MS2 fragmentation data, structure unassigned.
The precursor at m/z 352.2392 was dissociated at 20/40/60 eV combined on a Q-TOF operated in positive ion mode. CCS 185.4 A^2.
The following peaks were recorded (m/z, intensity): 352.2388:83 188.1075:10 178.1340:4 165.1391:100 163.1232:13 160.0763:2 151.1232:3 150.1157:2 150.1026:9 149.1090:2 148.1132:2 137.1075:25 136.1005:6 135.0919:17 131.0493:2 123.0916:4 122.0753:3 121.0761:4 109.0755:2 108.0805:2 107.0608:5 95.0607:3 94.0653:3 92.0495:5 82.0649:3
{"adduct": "[M+H]+", "formula": "C22H29N3O", "smiles": "CCN(CC)c1ccc(CNC2CC3(CCC3)Oc3ccccc32)cn1"}
